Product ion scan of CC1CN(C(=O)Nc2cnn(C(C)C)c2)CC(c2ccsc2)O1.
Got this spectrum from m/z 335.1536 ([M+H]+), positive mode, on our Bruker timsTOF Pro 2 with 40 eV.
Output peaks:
#Peak m/z  rel. int.  ion
97.0111  108  C5H5S+
110.0354  999  C4H4N3O+
111.0291  181
137.0352  56
139.0579  42  C8H11S+
152.0825  137  C7H10N3O+
166.0690  154  C9H12NS+
184.0794  91  C9H14NOS+
